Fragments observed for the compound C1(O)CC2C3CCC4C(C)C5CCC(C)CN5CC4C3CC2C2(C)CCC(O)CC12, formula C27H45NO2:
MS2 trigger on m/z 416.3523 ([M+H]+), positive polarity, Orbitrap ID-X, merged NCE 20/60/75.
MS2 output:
{416.3528, 100}
{145.1008, 6}
{131.0852, 4}
{126.1273, 4}
{119.0851, 50}
{117.0696, 4}
{109.1007, 4}
{107.0851, 14}
{105.0695, 8}
{98.0960, 94}
{95.0851, 11}
{93.0695, 7}
{91.0538, 14}
{81.0695, 12}
{79.0538, 8}
{69.0695, 5}
{67.0538, 7}
{56.0492, 7}
{55.0540, 5}
